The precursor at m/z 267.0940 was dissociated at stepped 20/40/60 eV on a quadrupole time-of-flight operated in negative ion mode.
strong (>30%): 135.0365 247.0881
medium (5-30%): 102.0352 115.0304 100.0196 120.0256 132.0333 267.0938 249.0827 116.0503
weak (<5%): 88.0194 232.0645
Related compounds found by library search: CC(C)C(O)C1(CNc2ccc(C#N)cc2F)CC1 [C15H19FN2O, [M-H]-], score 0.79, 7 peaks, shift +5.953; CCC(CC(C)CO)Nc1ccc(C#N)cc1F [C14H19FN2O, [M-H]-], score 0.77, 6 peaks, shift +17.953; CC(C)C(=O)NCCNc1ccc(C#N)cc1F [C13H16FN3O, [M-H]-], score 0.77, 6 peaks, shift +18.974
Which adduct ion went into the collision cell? [M-H]-
Neutral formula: C16H13FN2O
Peak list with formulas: 249.0827 C16H10FN2-; 247.0881 C16H11N2O-; 135.0365 C7H4FN2-; 120.0256 C7H3FN-; 116.0503 C8H6N-; 115.0304 C7H3N2-; 102.0352 C7H4N-; 100.0196 C7H2N-
Neutral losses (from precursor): H2O (water) to 249.0827, FH (hydrogen fluoride) to 247.0881
Structure, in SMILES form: N#Cc1ccc(NC2c3ccccc3CC2O)c(F)c1
